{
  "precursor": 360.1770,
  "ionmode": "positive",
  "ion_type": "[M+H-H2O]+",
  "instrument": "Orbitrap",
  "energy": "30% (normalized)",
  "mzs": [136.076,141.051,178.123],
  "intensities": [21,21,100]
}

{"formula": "C21H25F2NO3", "smiles": "CC(C)Oc1ccc(C(O)CNC(=O)CC(C)c2ccc(F)cc2F)cc1"}
